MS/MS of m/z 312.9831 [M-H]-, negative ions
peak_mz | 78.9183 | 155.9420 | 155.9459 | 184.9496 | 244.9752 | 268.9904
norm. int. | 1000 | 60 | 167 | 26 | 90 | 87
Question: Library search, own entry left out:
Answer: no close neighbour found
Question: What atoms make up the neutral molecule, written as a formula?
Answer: C11H11BrN2O4
Question: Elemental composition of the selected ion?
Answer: C11H10BrN2O4-
Question: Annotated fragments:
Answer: 155.9459 C5H3BrN-; 78.9183 Br-
Question: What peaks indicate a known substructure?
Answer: 78.9183 = bromide
Question: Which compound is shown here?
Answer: 4-(5-bromopyridine-3-carbonyl)morpholine-2-carboxylic acid
Question: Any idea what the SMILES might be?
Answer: O=C(O)C1CN(C(=O)c2cncc(Br)c2)CCO1
Question: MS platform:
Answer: Bruker timsTOF Pro 2
Question: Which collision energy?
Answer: 40 eV
Question: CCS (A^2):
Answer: 159.1
